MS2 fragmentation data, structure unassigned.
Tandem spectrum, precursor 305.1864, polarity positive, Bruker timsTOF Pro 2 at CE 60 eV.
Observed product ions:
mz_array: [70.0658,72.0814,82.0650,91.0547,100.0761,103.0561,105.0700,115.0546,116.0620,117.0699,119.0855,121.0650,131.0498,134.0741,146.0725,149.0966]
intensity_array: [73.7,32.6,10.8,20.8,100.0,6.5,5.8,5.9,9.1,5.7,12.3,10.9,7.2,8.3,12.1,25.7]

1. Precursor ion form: [M+H]+
2. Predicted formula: C17H24N2O3
3. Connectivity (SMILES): COc1ccc2c(c1)CCN(C(=O)C1CN(C)CCO1)CC2
